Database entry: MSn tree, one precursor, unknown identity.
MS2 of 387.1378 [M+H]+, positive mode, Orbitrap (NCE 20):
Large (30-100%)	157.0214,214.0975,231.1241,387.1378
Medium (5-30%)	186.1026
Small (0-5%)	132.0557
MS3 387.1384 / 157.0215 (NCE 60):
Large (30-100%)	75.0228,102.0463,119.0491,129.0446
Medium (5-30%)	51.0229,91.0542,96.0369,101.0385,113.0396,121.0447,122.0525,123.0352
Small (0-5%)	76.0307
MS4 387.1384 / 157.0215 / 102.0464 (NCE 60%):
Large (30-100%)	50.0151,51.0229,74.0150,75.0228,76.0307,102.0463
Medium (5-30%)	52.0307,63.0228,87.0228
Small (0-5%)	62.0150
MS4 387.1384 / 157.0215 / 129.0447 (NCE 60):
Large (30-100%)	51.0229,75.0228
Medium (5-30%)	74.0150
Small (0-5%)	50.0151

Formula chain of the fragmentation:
C20H21ClFN4O+, minus C12H14N4O gives C8H7ClF+, minus ClFH gives C8H6+
Question: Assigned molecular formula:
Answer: C20H20ClFN4O
Question: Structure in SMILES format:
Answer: CC(NC(=O)C1CCN(c2ccc(C#N)cn2)CC1)c1ccc(Cl)c(F)c1
